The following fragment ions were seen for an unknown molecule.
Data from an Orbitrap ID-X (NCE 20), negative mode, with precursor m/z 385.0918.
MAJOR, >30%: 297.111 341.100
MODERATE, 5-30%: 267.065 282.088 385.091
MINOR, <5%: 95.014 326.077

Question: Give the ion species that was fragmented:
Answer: [M-H]-
Question: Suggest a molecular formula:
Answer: C20H18O8
Question: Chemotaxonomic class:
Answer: Benzene and substituted derivatives / Biphenyls and derivatives
Question: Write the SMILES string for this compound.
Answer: COc1cc(C2=CC(=O)OC2CC(=O)O)c(OC)c(O)c1-c1ccc(O)cc1
